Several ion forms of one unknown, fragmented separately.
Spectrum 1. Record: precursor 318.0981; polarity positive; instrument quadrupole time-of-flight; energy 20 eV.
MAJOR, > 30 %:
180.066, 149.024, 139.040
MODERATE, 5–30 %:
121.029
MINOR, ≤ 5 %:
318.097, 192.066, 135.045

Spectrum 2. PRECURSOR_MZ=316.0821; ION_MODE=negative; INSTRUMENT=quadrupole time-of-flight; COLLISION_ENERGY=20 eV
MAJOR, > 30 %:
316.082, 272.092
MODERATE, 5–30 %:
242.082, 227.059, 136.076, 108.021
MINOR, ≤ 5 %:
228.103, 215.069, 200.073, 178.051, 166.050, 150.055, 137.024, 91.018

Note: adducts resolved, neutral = 317.0908 from 318.0981 as [M+H]+; 317.0894 from 316.0821 as [M-H]-.
Q: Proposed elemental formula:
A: C16H15NO6
Q: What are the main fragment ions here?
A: from the [M-H]- precursor, 272.092 C15H14NO4-, 242.082 C14H12NO3-, 178.051 C9H8NO3-, 136.076 C8H10NO-, 108.021 C6H4O2-
Q: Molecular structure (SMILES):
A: c1(C(=O)N(C)Cc2cc(C(=O)O)c(C)o2)cccc2c1OCO2
Q: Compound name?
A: 5-{[1-(1,3-dioxaindan-4-yl)-N-methylformamido]methyl}-2-methylfuran-3-carboxylic acid
